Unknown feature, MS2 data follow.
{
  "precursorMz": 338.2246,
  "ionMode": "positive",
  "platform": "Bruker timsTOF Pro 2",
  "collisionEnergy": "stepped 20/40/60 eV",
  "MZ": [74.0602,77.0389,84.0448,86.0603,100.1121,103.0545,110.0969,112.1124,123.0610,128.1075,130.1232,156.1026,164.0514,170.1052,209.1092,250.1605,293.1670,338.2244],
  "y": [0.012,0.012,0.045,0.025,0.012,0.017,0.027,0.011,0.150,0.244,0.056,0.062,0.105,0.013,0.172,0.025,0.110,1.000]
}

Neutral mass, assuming [M+H]+: 338.2246 - 1.0073 = 337.2173 Da.
Q: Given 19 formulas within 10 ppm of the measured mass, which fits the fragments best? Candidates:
C19H32NO2P +0.8 ppm, 58%
C15H29F2N3O3 -1.1 ppm, 46%
C18H28FN3O2 +2.3 ppm, 98%
C10H27N9O4 -3.8 ppm, 46%
C13H31N5O3S +7.6 ppm, 64%
Peak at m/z 123.0610: consistent with C8H8F+ from C18H28FN3O2, impossible for C13H31N5O3S.
C18H28FN3O2 accounts for the largest share of fragment intensity and is selected (+2.3 ppm, RDBE 6).
The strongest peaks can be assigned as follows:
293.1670 C16H22FN2O2+, loss of dimethylamine or ethylamine (C2H7N)
209.1092 C11H14FN2O+, loss of C7H15NO
164.0514 C9H7FNO+, loss of C9H22N2O
156.1026 C8H14NO2+, loss of C10H15FN2
130.1232 C7H16NO+, loss of C11H13FN2O
128.1075 C7H14NO+, loss of C11H15FN2O
123.0610 C8H8F+, loss of C10H21N3O2
Fragment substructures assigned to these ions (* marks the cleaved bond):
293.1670 *Cc1cc(CNC(=O)N2CC(C)OC(CC)C2)ccc1F
209.1092 *C(=O)NCc1ccc(F)c(CN(C)C)c1
164.0514 *Cc1cc(CNC(*)=O)ccc1F
156.1026 *C(=O)N1CC(C)OC(CC)C1
It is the C18H28FN3O2 compound drawn as CCC1CN(C(=O)NCc2ccc(F)c(CN(C)C)c2)CC(C)O1.
